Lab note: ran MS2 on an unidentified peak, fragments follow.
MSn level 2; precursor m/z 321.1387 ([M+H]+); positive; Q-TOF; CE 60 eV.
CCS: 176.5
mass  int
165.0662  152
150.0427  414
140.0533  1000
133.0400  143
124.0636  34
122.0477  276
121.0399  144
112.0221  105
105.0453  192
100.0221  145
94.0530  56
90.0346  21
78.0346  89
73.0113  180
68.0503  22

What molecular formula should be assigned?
C15H20N4O2S
Which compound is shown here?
1-(6-methoxy-2-methylpyridin-3-yl)-3-[2-(4-methyl-1,3-thiazol-2-yl)propan-2-yl]urea
Structure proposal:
COc1ccc(NC(=O)NC(C)(C)c2nc(C)cs2)c(C)n1
